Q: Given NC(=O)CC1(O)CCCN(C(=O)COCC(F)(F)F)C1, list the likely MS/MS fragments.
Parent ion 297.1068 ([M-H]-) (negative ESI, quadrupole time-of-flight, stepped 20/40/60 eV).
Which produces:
+++ above 30% of base peak: [238.070]
++ 5-30%: [96.046 / 238.078 / 68.996 / 198.063 / 78.034 / 99.008 / 178.047]
CCS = 159.7
